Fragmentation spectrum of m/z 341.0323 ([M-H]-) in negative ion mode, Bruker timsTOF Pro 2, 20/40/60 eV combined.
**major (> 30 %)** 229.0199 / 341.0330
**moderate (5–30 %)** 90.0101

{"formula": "C13H9F3N4O2S", "rdbe": "10", "smiles": "Cc1cc2c(=O)[nH]c(-c3cnc(OCC(F)(F)F)cn3)nc2s1"}
